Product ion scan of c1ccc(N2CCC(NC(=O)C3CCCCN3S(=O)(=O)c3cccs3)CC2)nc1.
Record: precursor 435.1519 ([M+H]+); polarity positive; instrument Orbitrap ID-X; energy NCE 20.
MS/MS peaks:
> 30 %:
435.1515 [C20H27N4O3S2+]
5–30 %:
107.0602 [C6H7N2+] 161.1072 [C10H13N2+] 230.0305 [C9H12NO2S2+]
